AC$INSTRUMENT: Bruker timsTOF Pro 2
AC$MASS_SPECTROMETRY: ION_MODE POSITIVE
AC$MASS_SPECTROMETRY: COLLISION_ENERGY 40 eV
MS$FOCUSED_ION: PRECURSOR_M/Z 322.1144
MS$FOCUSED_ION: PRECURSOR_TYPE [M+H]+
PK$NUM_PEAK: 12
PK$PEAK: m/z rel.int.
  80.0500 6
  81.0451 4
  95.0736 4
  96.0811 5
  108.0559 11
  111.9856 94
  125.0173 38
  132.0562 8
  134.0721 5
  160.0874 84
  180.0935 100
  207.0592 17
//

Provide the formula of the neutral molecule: C14H16FN5OS
SMILES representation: c1ccnnc1N1CC(F)CC1CN(C)C(=O)c1cscn1
Name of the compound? N-{[(2S,4S)-4-fluoro-1-(pyridazin-3-yl)pyrrolidin-2-yl]methyl}-N-methyl-1,3-thiazole-4-carboxamide
